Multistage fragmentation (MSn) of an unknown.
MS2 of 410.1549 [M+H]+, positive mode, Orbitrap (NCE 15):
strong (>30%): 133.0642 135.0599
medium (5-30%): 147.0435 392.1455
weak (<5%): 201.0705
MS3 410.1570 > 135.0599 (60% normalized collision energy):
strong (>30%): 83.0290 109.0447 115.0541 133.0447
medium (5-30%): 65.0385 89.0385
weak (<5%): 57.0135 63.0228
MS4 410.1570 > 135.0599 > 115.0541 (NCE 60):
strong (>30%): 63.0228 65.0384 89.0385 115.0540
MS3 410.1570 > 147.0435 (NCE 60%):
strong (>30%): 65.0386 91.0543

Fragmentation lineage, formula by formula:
C24H22F2NO3+ -(C15H14FNO3)-> C9H8F+ -(FH)-> C9H7+
C24H22F2NO3+ -(C15H15F2NO)-> C9H7O2+
{"formula": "C24H21F2NO3", "class": "Beta lactams", "smiles": "O=C1C(CCC(O)c2ccc(F)cc2)C(c2ccc(O)cc2)N1c1ccc(F)cc1", "name": "Ezetimibe"}
